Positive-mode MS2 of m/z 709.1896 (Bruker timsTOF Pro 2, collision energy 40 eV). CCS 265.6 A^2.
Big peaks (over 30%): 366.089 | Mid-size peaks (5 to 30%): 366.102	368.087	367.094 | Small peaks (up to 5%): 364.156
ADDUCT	[2M+Na]+
FORMULA	C16H22ClNO3S
